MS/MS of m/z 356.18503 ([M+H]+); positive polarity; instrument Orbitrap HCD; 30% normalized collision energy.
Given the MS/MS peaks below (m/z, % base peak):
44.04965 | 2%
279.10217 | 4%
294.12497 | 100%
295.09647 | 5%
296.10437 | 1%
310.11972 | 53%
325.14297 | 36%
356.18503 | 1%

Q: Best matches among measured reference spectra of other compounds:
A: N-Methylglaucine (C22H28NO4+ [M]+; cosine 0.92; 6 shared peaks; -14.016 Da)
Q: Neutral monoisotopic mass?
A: 355.1784
Q: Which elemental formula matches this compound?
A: C21H25NO4
Q: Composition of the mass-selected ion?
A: C21H26NO4+
Q: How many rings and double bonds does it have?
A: 10
Q: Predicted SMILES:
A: COc1cc2c(cc1OC)-c1c(OC)c(OC)cc3c1C(C2)N(C)CC3
Q: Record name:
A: Glaucine
Q: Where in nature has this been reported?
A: Glaucium flavum, Berberis integerrima, Berberis nummularia, among others
